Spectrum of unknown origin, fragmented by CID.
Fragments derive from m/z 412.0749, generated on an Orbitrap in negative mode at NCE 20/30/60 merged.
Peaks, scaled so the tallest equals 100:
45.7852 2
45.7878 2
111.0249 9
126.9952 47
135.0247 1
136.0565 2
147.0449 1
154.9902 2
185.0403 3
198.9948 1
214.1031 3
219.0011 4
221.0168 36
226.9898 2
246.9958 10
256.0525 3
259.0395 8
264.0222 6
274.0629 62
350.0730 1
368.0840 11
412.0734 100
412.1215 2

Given [M-H]-, one obtains M = 412.0749 + 1.0073 = 413.0822 Da.
There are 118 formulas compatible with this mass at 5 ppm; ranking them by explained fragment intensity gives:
C17H18Cl2FN5O2 0.0 ppm, 98%
C11H15F3N7O5P -0.6 ppm, 98%
C22H17ClFNO4 -2.0 ppm, 98%
No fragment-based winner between C22H17ClFNO4 and C17H18Cl2FN5O2; C22H17ClFNO4 is assigned (-2.0 ppm, RDBE 14).
MS2 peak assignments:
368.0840 C21H16ClFNO2-, loss of carbon dioxide (CO2)
274.0629 C15H13ClNO2-, loss of C7H3FO2
256.0525 C15H11ClNO-, loss of C7H5FO3
214.1031 C14H13FN-, loss of C8H3ClO4
126.9952 C6H4ClO-, loss of C16H12FNO3
111.0249 C6H4FO-, loss of C16H12ClNO3
Explained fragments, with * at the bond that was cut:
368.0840 *c1ccc(C(C)NC(=O)c2cc(Cl)ccc2Oc2ccc(F)cc2)cc1
256.0525 *c1ccc(C(C)NC(=O)c2cc(Cl)ccc2*)cc1
126.9952 *Oc1ccc(Cl)cc1*
111.0249 *Oc1ccc(F)cc1
Identify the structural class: Benzoic acids and derivatives
Everything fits C(=O)(NC(C)c1ccc(C(=O)O)cc1)c1cc(Cl)ccc1Oc1ccc(F)cc1, a C22H17ClFNO4 molecule.
